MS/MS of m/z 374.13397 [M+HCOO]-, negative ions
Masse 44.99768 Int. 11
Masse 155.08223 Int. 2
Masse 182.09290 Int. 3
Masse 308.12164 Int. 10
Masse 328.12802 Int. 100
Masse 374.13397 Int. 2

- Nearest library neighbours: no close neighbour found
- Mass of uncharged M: 329.1351
- What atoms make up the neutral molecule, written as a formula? C15H18F3N3O2
- Which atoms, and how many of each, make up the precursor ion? C16H19F3N3O4-
- Structure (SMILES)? NC(CC(=O)NCC(=O)NC1CC1)Cc1cc(F)c(F)cc1F
- MS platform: Orbitrap ID-X
- CE: NCE 15
